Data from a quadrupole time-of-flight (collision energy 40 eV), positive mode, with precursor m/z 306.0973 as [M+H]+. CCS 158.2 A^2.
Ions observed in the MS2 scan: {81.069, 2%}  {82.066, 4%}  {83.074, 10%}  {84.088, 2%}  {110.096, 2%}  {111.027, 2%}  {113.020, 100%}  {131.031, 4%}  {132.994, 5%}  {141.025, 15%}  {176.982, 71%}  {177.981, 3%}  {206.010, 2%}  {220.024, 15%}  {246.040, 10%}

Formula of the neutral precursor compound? C13H17F2NO3S. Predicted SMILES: CC(O)C1CCCN(S(=O)(=O)c2cc(F)cc(F)c2)C1.
